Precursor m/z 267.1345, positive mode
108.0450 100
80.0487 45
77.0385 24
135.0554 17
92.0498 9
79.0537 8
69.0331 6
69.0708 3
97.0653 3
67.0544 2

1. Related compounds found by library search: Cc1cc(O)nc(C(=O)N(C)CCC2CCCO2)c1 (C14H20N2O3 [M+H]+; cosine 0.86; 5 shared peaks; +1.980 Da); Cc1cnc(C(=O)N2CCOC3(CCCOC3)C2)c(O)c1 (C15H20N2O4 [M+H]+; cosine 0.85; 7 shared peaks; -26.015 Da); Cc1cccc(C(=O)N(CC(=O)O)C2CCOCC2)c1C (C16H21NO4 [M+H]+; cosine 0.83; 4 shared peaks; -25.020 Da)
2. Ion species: [M+H]+
3. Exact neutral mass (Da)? 266.1267
4. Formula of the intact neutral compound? C13H18N2O4
5. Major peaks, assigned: 108.0450 C6H6NO+; 80.0487 C5H6N+; 77.0385 C6H5+
6. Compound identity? 3-hydroxy-N-[3-(2-hydroxyethyl)oxolan-3-yl]-5-methylpyridine-2-carboxamide
7. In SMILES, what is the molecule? Cc1cnc(C(=O)NC2(CCO)CCOC2)c(O)c1
8. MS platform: Bruker timsTOF Pro 2
9. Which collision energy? 60 eV
10. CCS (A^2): 158.3
